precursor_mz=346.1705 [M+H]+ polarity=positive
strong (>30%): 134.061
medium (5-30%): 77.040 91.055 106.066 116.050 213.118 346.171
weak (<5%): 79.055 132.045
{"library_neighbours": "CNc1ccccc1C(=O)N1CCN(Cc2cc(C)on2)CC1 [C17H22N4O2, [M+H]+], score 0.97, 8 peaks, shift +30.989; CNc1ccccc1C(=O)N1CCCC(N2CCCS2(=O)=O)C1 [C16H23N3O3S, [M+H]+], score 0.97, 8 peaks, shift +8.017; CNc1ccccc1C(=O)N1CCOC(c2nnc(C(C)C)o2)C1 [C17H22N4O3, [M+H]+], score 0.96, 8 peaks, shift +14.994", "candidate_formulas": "C15H30Cl2FNO2 (-1.6 ppm), C17H23N5OS (+2.6 ppm), C11H26Cl2FN7 (+6.2 ppm); 46 CHNOPSFCl formulas within 10 ppm", "formula": "C17H23N5OS", "precursor_ion": "C17H24N5OS+", "fragments": "134.061 C8H8NO+; 116.050 C8H6N+; 106.066 C7H8N+", "diagnostic_ions": "77.040 = phenyl", "smiles": "O=C(c1ccccc1NC)N1CCCN(c2nc(CC)ns2)CC1", "name": "2-[4-(3-ethyl-1,2,4-thiadiazol-5-yl)-1,4-diazepane-1-carbonyl]-N-methylaniline", "instrument": "Bruker timsTOF Pro 2", "collision_energy": "stepped 20/40/60 eV", "ccs": "171.1"}
